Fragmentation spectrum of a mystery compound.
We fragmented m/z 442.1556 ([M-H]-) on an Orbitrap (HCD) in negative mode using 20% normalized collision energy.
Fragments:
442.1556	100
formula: C21H25N5O4S
name: N,N-DIMETHYL-5-{5-METHYL-4-[(4-PHENYLPIPERAZIN-1-YL)SULFONYL]FURAN-2-YL}-1H-PYRAZOLE-4-CARBOXAMIDE
smiles: Cc1oc(-c2[nH]ncc2C(=O)N(C)C)cc1S(=O)(=O)N1CCN(c2ccccc2)CC1
